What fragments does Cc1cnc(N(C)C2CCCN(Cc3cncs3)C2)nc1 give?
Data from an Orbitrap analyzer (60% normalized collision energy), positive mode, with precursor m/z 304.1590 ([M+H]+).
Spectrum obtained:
+++, >30% | 98.006
++, 5-30% | 148.087 / 181.079
+, <5% | 162.103
